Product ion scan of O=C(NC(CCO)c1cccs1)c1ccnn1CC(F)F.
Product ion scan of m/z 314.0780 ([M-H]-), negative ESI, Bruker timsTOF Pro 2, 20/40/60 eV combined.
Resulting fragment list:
	67.031 2
	82.996 2 "C4H3S-"
	84.026 13
	109.012 3 "C6H5S-"
	111.020 3
	134.036 100 "C6H4N3O-"
	152.018 7 "C7H6NOS-"
	244.055 3 "C12H10N3OS-"
	274.066 3 "C13H12N3O2S-"
	294.072 25 "C13H13FN3O2S-"
CCS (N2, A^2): 166.3
